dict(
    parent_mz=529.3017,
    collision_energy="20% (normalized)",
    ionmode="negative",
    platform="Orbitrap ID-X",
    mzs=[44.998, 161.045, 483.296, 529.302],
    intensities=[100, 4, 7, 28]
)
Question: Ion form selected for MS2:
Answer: [M+HCOO]-
Question: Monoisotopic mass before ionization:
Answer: 484.3036
Question: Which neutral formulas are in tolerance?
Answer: C26H44O8 (-0.3 ppm), C24H44ClF3N2O2 (-1.7 ppm), C27H40N4O4 (-3.0 ppm), C20H40N10O2S (-4.4 ppm); 49 CHNOPSFCl formulas within 5 ppm
Question: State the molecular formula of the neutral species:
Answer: C26H44O8
Question: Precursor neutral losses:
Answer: CH2O2 (formic acid from the adduct) to 483.296
Question: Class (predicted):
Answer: Lipids and lipid-like molecules / Prenol lipids
Question: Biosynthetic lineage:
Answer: Terpenoids > Diterpenoids > Pimarane and Isopimarane diterpenoids
Question: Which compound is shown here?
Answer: Darutoside
Question: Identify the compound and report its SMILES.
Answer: CC1(C(O)CO)C=C2CCC3C(C)(C)C(OC4OC(CO)C(O)C(O)C4O)CCC3(C)C2CC1
